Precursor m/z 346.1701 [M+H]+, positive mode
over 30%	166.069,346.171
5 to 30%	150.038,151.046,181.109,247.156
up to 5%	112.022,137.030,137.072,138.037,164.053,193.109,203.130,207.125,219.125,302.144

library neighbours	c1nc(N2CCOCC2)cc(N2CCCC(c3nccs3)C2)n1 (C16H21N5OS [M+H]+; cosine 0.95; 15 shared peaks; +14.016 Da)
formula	C17H23N5OS
groups	piperidine, morpholine, thiazole, pyrimidine
smiles	Cc1csc(C2CCCN(c3cc(N4CCOCC4)ncn3)C2)n1
instrument	Bruker timsTOF Pro 2
collision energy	stepped 20/40/60 eV
ccs	182.0
